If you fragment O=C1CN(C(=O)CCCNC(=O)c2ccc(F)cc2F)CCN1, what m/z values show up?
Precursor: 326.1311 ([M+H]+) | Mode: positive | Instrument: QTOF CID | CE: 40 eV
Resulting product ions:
# big peaks, > 30 %
141.015 [C7H3F2O+]
# mid-size peaks, 5–30 %
169.098 [C8H13N2O2+], 113.020 [C6H3F2+], 99.056 [C4H7N2O+]
# small peaks, ≤ 5 %
141.103 [C7H13N2O+], 112.076 [C6H10NO+], 101.072 [C4H9N2O+]
